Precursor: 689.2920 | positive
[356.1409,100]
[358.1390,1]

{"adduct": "[2M+Na]+", "neutral_mass": "333.1511", "formula": "C17H23N3O2S", "instrument": "Bruker timsTOF Pro 2", "collision_energy": "20 eV", "ccs": "260.1"}
